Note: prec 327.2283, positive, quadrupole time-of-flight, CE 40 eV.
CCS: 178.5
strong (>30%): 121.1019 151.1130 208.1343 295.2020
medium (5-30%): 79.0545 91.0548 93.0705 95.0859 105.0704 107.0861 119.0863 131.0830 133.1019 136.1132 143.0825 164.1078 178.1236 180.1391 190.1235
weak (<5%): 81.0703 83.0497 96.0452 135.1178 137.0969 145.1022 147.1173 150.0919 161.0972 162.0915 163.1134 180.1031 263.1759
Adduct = [M+H]+
Neutral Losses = CH4O (methanol) to 295.2020
Formula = C17H30N2O4
Smiles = O1CCC2(CC1)CN(C(=O)NC(COC)COC)C1CCCC12
